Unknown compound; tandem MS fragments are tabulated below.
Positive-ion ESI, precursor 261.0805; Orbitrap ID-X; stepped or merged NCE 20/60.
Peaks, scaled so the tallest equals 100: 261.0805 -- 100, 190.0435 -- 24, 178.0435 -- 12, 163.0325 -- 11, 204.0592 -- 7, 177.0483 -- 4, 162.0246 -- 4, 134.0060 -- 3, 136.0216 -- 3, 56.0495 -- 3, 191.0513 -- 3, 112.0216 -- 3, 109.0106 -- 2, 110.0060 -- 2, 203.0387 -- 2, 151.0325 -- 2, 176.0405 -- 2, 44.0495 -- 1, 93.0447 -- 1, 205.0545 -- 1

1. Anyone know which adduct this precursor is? [M+H]+
2. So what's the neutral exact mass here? 260.0732
3. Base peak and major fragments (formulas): 190.0435 C9H8N3S+; 178.0435 C8H8N3S+; 163.0325 C8H7N2S+
4. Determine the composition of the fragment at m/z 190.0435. C9H8N3S+
5. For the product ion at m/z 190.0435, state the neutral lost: C3H5NO
6. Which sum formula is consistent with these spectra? C12H12N4OS
7. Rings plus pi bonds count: 9
8. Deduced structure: O=C1CN(c2cc(-c3cccs3)ncn2)CCN1
